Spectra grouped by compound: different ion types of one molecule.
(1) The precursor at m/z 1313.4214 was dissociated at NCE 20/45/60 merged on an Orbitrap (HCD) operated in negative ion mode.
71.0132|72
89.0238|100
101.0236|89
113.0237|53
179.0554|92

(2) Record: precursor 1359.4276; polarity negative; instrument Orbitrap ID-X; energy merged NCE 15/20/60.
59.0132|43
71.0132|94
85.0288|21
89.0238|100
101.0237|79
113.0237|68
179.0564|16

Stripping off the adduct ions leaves 1314.4287 from 1313.4214 as [M-H]-, 1314.4294 from 1359.4276 as [M+HCOO]-.
{"formula": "C48H82O41", "fragments": "from the [M-H]- precursor, 179.0554 C6H11O6-; 113.0237 C5H5O3-; 101.0236 C4H5O3-; 89.0238 C3H5O3-; 71.0132 C3H3O2-", "class": "Organic oxygen compounds > Organooxygen compounds", "name": "Fructo-oligosaccharide DP8/GF7", "smiles": "OCC1OC(OC2(COC3(COC4(COC5(COC6(COC7(COC8(CO)OC(CO)C(O)C8O)OC(CO)C(O)C7O)OC(CO)C(O)C6O)OC(CO)C(O)C5O)OC(CO)C(O)C4O)OC(CO)C(O)C3O)OC(CO)C(O)C2O)C(O)C(O)C1O"}
